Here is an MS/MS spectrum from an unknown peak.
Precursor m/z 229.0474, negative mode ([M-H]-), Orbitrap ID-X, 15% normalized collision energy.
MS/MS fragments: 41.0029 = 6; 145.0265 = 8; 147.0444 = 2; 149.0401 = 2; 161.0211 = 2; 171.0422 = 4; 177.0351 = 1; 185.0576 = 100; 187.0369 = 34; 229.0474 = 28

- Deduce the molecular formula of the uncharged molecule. C11H9F3O2
- SMILES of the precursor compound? O=C(O)C1(c2cccc(C(F)(F)F)c2)CC1
